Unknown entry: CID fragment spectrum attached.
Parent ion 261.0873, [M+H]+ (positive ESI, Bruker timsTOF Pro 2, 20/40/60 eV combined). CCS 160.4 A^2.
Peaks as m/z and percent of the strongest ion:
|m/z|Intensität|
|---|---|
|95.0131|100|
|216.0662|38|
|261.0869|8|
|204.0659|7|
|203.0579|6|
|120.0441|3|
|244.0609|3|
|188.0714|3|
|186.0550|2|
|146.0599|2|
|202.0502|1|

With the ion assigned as [M+H]+, the free molecule has mass 261.0873 - 1.0073 = 260.0800.
Only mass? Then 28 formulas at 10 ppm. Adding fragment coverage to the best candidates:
C13H12N2O4 +1.2 ppm, 100%
C10H13FN2O5 -3.2 ppm, 94%
C8H13ClN6O2 +4.5 ppm, 99%
C11H17O5P -5.1 ppm, 61%
C7H13N6O3P +5.2 ppm, 77%
Tied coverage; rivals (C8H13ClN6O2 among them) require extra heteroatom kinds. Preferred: C13H12N2O4, +1.2 ppm, RDBE 9.
Proposed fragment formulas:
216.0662 C12H10NO3+, loss of formamide (or NH3 + CO) (CH3NO)
204.0659 C11H10NO3+, loss of C2H3NO
203.0579 C11H9NO3+, loss of C2H4NO
95.0131 C5H3O2+, loss of C8H10N2O2
Cleaved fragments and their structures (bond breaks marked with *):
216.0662 *COc1ccc(NC(=O)c2ccoc2)cc1
204.0659 *Oc1ccc(NC(=O)c2ccoc2)cc1
203.0579 *Oc1ccc(NC(=O)c2ccoc2)cc1
95.0131 *C(=O)c1ccoc1
Record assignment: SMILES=NC(=O)COc1ccc(NC(=O)c2ccoc2)cc1; formula=C13H12N2O4
